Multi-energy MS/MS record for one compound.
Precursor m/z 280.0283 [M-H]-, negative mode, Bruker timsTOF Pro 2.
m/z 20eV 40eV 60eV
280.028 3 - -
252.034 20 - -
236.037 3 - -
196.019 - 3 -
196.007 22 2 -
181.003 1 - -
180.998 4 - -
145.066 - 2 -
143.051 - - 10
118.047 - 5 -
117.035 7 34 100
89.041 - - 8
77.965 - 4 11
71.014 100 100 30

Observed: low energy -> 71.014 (C3H3O2-) base peak; high energy -> 117.035 (C8H5O-) base peak.
Identify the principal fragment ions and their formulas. 252.034 C11H10NO4S-; 196.007 C8H6NO3S-; 117.035 C8H5O-; 77.965 NO2S-; 71.014 C3H3O2-
What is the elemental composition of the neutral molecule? C12H11NO5S
Structure, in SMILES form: O=C(O)C1CCN1S(=O)(=O)c1cc2ccccc2o1
